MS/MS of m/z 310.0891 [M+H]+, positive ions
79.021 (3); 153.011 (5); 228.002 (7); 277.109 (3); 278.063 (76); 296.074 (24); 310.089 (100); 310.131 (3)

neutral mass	309.0823
formula	C18H15NO2S
groups	ester; methoxy; benzene ring; thiophene
smiles	COC(=O)c1c(-c2ccc(-c3ccccc3)cc2)csc1N
instrument	Orbitrap ID-X
collision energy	20% (normalized)
